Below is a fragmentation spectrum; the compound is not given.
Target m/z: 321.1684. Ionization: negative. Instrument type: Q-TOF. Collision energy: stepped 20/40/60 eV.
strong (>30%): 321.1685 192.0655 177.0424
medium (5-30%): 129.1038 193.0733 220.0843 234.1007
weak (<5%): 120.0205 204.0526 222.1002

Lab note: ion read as [M-H]-, so M = 321.1684 + 1.0073 = 322.1757 Da.
Against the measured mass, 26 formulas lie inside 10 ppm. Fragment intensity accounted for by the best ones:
C14H22N6O3 +1.0 ppm, 100%
C12H24F2N6S +1.7 ppm, 97%
C14H30N2O2S2 +2.5 ppm, 97%
C9H23ClN10O +3.7 ppm, 97%
C12H21F3N6O +8.6 ppm, 97%
With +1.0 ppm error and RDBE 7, C14H22N6O3 fits the fragments better than the alternatives.
Sub-formulas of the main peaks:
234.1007 C10H12N5O2-, loss of C4H9NO
220.0843 C9H10N5O2-, loss of C5H11NO
204.0526 C8H6N5O2-, loss of C6H15NO
193.0733 C8H9N4O2-, loss of C6H12N2O
177.0424 C7H5N4O2-, loss of C7H16N2O
129.1038 C6H13N2O-, loss of C8H8N4O2
Parts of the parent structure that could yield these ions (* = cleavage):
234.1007 *CN(C)Cc1nc2c(=O)n(C)c(=O)n(C)c2[nH]1
220.0843 *N(C)Cc1nc2c(=O)n(C)c(=O)n(C)c2[nH]1
193.0733 *Cc1nc2c(=O)n(C)c(=O)n(C)c2[nH]1
177.0424 *c1nc2c(=O)n(C)c(=O)n(C)c2[nH]1
Result: 2-{[(1,3-dimethyl-2,6-dioxo-2,3,6,9-tetrahydro-1H-purin-8-yl)methyl](methyl)amino}-N-(propan-2-yl)acetamide | C14H22N6O3 | CC(C)NC(=O)CN(C)Cc1nc2c(=O)n(C)c(=O)n(C)c2[nH]1
